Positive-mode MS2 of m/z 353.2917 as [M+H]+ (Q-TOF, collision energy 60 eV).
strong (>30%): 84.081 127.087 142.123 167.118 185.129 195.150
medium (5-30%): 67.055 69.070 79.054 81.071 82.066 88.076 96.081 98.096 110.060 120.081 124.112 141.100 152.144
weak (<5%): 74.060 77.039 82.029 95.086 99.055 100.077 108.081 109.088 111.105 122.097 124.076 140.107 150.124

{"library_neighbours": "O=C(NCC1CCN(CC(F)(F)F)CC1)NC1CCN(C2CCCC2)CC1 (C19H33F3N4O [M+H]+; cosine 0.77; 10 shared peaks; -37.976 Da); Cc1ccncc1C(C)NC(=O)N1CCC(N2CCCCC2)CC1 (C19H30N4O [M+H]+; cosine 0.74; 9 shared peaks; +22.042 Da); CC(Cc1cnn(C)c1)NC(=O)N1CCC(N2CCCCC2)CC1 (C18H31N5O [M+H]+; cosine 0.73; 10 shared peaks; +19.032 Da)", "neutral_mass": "352.2838", "formula": "C19H36N4O2", "precursor_ion": "C19H37N4O2+", "fragments": "185.129 C9H17N2O2+, 142.123 C8H16NO+, 84.081 C5H10N+", "smiles": "O=C(NCC1CCN(CCO)CC1)NC1CCN(C2CCCC2)CC1", "name": "1-(1-cyclopentylpiperidin-4-yl)-3-{[1-(2-hydroxyethyl)piperidin-4-yl]methyl}urea"}
